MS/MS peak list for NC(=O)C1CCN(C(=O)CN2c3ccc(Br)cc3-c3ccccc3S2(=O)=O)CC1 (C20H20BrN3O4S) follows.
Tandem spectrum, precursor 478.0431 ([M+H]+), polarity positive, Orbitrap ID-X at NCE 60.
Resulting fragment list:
m=67.0542 h=7 "C5H7+",
m=84.0807 h=6 "C5H10N+",
m=112.0757 h=8 "C6H10NO+",
m=141.1023 h=6 "C7H13N2O+",
m=179.0731 h=100,
m=198.0373 h=8 "C12H8NS+",
m=256.9834 h=28,
m=257.9912 h=77 "C13H9BrN+",
m=273.9864 h=16 "C13H9BrNO+",
m=275.9479 h=14 "C12H7BrNS+",
m=276.9558 h=6 "C12H8BrNS+",
m=321.9534 h=64 "C13H9BrNO2S+"
